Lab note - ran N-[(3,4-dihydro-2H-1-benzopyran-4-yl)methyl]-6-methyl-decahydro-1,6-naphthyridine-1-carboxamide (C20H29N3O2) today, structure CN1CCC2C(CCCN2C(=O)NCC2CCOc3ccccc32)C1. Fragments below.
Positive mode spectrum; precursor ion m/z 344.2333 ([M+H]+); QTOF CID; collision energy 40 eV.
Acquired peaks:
181.134/999
155.155/320
110.097/135
124.113/118
147.081/107
163.124/80
127.088/71
112.112/55
138.128/44
124.077/44
151.124/41
344.234/41
Collision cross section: 175.8
